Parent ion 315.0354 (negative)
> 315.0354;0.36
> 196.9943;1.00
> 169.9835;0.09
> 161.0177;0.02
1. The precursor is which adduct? [M-H]-
2. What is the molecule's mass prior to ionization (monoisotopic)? 316.0437
3. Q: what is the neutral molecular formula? C16H13ClN2OS
4. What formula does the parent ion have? C16H12ClN2OS-
5. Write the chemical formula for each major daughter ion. 196.9943 C8H6ClN2S-; 169.9835 C7H5ClNS-
6. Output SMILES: N(C(=O)Cc1ccccc1)c1nc2cc(Cl)c(C)cc2s1
7. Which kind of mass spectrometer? Orbitrap ID-X
8. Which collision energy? merged NCE 20/30/60
